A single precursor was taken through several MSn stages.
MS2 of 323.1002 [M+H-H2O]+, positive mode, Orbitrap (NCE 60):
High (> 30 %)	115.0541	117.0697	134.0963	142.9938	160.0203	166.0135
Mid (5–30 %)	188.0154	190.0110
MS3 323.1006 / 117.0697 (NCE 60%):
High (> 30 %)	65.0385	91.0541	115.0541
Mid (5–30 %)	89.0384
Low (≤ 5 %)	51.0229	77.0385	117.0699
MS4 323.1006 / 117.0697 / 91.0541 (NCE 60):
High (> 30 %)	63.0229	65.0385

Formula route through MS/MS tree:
C16H14F3N2O2+, minus C7H5F3N2O2 gives C9H9+, minus C2H2 gives C7H7+
Q: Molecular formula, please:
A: C16H15F3N2O3
Q: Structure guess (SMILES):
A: CC(O)(CNC(=O)c1c[nH]c(=O)c(C(F)(F)F)c1)c1ccccc1
